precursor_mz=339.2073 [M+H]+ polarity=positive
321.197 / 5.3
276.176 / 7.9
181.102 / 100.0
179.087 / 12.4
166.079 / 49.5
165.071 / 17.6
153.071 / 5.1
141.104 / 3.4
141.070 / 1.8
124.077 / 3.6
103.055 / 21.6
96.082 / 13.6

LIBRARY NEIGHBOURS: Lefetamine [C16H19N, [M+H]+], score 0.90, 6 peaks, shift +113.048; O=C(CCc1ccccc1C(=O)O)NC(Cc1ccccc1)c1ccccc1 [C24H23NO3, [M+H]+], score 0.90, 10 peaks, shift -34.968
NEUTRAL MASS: 338.1994
FORMULA: C21H26N2O2
PRECURSOR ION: C21H27N2O2+
FRAGMENTS: 181.102 C14H13+; 166.079 C13H10+; 165.071 C13H9+; 103.055 C8H7+; 96.082 C6H10N+
SMILES: NC(=O)CC1(O)CCCN(CC(c2ccccc2)c2ccccc2)C1
INSTRUMENT: Bruker timsTOF Pro 2
COLLISION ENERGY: 40 eV
CCS: 182.2
